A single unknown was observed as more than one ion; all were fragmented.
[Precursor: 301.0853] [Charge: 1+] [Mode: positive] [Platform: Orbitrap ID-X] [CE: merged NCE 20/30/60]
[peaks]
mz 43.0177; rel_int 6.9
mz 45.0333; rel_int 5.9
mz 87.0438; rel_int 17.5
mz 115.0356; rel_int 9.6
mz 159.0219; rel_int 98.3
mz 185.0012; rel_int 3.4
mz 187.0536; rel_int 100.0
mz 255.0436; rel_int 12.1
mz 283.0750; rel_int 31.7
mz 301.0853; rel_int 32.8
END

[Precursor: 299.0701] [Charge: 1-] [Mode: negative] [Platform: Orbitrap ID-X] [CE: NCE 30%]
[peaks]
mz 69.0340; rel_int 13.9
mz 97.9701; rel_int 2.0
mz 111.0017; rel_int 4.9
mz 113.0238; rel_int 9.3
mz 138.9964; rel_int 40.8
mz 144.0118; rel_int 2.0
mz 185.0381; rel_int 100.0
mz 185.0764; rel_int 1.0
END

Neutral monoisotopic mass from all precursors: 300.0780 from 301.0853 as [M+H]+, 300.0774 from 299.0701 as [M-H]-.
{"formula": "C12H16N2O5S", "fragments": "from the [M+H]+ precursor, 283.0750 C12H15N2O4S+, 255.0436 C10H11N2O4S+, 187.0536 C7H11N2O2S+, 159.0219 C5H7N2O2S+, 87.0438 C4H7O2+", "smiles": "s1c(NC(=O)CCCC(=O)O)nc(C)c1C(=O)OCC"}
